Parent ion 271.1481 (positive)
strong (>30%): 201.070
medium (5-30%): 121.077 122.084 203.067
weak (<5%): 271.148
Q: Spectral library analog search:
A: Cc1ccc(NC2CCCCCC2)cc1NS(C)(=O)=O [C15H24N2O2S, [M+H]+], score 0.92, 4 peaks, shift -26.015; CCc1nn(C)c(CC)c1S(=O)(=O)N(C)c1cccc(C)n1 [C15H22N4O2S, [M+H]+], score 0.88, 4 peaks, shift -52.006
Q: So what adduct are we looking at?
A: [M+H]+
Q: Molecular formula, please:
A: C13H22N2O2S
Q: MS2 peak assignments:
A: 201.070 C8H13N2O2S+; 122.084 C7H10N2+; 121.077 C7H9N2+
Q: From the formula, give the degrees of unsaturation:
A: 4
Q: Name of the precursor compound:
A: N-{2-methyl-5-[(pentan-3-yl)amino]phenyl}methanesulfonamide
Q: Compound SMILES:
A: c1cc(C)c(NS(C)(=O)=O)cc1NC(CC)CC
Q: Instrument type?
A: Bruker timsTOF Pro 2
Q: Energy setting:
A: 20 eV
Q: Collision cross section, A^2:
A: 165.5
